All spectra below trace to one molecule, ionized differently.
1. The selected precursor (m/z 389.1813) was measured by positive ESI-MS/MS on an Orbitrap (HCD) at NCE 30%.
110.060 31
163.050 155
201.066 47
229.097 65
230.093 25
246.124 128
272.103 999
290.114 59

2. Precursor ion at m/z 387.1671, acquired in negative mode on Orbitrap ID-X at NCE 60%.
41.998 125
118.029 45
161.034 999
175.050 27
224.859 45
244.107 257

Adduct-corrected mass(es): 388.1740 from 389.1813 as [M+H]+, 388.1744 from 387.1671 as [M-H]-.
{"formula": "C19H24N4O5", "fragments": "from the [M+H]+ precursor, 272.103 C14H14N3O3+, 246.124 C13H16N3O2+, 229.097 C13H13N2O2+, 201.066 C11H9N2O2+, 163.050 C8H7N2O2+", "smiles": "CCOC(=O)C(C)NC(=O)N1CCC(n2c(=O)[nH]c3ccccc3c2=O)CC1", "name": "ethyl 2-(4-(2,4-dioxo-1,2-dihydroquinazolin-3(4H)-yl)piperidine-1-carboxamido)propanoate"}
